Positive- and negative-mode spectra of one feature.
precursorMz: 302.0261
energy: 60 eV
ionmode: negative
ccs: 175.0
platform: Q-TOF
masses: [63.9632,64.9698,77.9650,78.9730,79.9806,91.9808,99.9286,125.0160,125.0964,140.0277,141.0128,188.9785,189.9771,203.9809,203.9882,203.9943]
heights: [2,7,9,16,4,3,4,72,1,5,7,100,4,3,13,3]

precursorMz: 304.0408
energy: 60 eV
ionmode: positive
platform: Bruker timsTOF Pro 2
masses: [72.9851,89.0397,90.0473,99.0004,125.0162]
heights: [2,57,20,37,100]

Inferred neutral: 303.0334 from 302.0261 as [M-H]-, 303.0335 from 304.0408 as [M+H]+
Formula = C12H14ClNO4S
Fragments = from the [M+H]+ precursor, 125.0162 C7H6Cl+, 90.0473 C7H6+, 89.0397 C7H5+
Smiles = Cc1c(Cl)cccc1S(=O)(=O)N1CCC(C(=O)O)C1
